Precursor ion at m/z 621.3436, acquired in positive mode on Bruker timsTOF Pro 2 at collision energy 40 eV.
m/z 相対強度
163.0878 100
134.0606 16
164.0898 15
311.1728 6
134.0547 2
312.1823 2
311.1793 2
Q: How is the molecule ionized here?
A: [2M+H]+
Q: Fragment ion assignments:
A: 163.0878 C9H11N2O+, 134.0606 C8H8NO+
Q: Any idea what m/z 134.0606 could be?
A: C8H8NO+
Q: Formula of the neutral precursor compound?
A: C19H22N2O2
Q: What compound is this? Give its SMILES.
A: NC(=O)c1cccc(CNCC2CCOC2c2ccccc2)c1
